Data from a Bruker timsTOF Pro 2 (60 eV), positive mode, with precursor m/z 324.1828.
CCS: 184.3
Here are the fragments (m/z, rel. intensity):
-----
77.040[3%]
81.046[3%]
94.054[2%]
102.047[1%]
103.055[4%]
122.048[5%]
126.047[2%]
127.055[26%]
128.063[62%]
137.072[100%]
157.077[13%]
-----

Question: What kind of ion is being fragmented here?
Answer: [M+H]+
Question: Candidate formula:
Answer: C18H21N5O
Question: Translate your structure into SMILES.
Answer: CCc1cc(C(=O)N(C)Cc2cc(-c3ccccc3)[nH]n2)nn1C
